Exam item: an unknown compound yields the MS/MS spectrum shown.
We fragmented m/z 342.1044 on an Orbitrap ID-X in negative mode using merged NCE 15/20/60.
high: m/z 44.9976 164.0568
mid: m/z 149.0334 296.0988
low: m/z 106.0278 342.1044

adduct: [M+HCOO]-
formula: C11H15N5O5
name: Spongosine
smiles: COc1nc(N)c2ncn(C3OC(CO)C(O)C3O)c2n1
reported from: Vibrio harveyi
